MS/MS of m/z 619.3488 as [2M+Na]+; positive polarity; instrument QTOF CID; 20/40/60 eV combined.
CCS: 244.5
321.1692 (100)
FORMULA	C17H22N4O
